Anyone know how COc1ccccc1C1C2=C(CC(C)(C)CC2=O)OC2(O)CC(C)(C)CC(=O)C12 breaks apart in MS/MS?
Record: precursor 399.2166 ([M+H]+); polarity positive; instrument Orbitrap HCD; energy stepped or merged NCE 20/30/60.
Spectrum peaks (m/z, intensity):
- tall [above 30% of base peak]: 259.133	141.091	107.049
- medium [5-30%]: 83.049	159.080	161.059	291.159	199.111	97.028	133.064	85.028	203.070
- short [below 5%]: 105.069	59.049	85.064	399.217	157.064	123.080	55.054	43.018
